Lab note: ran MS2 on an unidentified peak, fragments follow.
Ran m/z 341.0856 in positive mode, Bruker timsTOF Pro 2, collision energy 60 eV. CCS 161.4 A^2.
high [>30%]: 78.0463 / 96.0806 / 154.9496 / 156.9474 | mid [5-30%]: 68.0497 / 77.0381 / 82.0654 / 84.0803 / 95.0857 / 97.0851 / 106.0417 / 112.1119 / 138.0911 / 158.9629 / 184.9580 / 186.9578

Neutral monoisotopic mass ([M+H]+): 341.0856 - 1.0073 = 340.0783 Da
Allowing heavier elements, C15H21BrN2O2 fits at -0.9 ppm (RDBE 6).
The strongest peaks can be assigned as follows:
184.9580 C7H6BrO+, loss of C8H16N2O
154.9496 C6H4Br+, loss of C9H18N2O2
138.0911 C8H12NO+, loss of C7H10BrNO
112.1119 C7H14N+, loss of C8H8BrNO2
96.0806 C6H10N+, loss of C9H12BrNO2
78.0463 C6H6+, loss of C9H16BrN2O2
77.0381 C6H5+, loss of C9H17BrN2O2; phenyl
Suggested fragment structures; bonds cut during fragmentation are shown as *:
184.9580 *COc1cccc(Br)c1
154.9496 *c1cccc(Br)c1
138.0911 *C(=O)N1CCCC(C(*)C)C1
78.0463 *c1cccc(*)c1
Taken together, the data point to 1-[3-(1-aminoethyl)piperidin-1-yl]-2-(3-bromophenoxy)ethan-1-one (C15H21BrN2O2; CC(N)C1CCCN(C(=O)COc2cccc(Br)c2)C1).
